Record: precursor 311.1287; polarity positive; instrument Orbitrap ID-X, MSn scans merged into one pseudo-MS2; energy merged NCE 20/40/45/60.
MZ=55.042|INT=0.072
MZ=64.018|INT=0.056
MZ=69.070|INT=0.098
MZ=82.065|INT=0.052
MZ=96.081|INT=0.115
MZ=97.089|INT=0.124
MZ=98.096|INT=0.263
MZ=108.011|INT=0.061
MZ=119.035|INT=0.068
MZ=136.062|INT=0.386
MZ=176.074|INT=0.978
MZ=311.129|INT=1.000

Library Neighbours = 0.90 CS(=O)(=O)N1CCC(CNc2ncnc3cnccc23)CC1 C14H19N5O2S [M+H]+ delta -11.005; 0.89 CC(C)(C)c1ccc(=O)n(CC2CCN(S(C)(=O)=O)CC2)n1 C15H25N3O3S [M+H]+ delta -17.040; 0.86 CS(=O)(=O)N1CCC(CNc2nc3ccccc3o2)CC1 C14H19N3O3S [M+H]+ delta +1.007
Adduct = [M+H]+
Neutral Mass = 310.1212
Formula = C12H18N6O2S
Fragments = 176.074 C7H14NO2S+, 136.062 C5H6N5+, 98.096 C6H12N+, 97.089 C6H11N+, 96.081 C6H10N+
Groups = sulfonamide; piperidine; pyrazole; pyrimidine
Name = N-[(1-methanesulfonylpiperidin-4-yl)methyl]-1H-pyrazolo[3,4-d]pyrimidin-4-amine
Smiles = CS(=O)(=O)N1CCC(CNc2ncnc3[nH]ncc23)CC1
